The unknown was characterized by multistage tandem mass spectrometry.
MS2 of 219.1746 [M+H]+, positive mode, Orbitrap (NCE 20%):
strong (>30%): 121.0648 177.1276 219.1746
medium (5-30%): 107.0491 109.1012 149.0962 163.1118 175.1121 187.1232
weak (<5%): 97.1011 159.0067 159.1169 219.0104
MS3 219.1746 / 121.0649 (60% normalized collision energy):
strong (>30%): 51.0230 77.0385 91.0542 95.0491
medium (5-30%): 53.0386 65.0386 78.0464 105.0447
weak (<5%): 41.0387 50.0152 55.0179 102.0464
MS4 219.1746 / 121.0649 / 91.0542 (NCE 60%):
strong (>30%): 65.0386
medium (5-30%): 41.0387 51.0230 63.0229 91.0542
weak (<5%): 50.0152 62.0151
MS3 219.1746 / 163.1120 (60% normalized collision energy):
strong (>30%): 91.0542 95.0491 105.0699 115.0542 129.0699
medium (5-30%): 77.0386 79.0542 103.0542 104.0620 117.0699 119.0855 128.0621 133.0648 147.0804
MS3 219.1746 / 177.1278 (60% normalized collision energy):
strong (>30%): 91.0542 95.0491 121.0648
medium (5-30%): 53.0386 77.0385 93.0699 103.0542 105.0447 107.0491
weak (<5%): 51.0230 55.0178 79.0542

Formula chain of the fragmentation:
C15H23O+, minus C7H14 gives C8H9O+, minus CH2O gives C7H7+
C15H23O+, minus C4H8 gives C11H15O+
C15H23O+, minus C3H6 gives C12H17O+
Question: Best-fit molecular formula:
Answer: C15H22O
Question: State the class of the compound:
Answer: Sesquiterpenoids
Question: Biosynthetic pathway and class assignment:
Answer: Terpenoids; Sesquiterpenoids
Question: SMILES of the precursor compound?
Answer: CC1CCCC2=CC(=O)C3C(C3(C)C)C21C
Question: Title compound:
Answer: Aristolone
